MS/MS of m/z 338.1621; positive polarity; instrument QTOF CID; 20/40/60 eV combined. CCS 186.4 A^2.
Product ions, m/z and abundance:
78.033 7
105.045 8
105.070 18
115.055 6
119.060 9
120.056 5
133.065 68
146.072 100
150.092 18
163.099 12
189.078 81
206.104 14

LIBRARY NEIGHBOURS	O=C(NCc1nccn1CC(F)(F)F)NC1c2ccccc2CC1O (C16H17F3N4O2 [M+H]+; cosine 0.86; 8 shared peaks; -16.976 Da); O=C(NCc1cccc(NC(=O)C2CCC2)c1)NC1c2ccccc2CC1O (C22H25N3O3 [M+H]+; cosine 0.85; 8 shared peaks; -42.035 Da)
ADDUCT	[M+H]+
NEUTRAL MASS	337.1539
CANDIDATE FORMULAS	C18H19N5O2 (+2.8 ppm), C13H25FN3O4P (-5.5 ppm), C16H29Cl2NO2 (-8.0 ppm); 36 CHNOPSFCl formulas within 10 ppm
FORMULA	C18H19N5O2
FRAGMENTS	206.104 C9H12N5O+; 189.078 C9H9N4O+; 163.099 C8H11N4+; 150.092 C9H12NO+; 146.072 C8H8N3+; 133.065 C9H9O+; 119.060 C7H7N2+; 105.070 C8H9+
SMILES	N#Cc1cccnc1NCCNC(=O)NC1c2ccccc2CC1O
NAME	1-{2-[(3-cyanopyridin-2-yl)amino]ethyl}-3-[(1R,2S)-2-hydroxy-2,3-dihydro-1H-inden-1-yl]urea
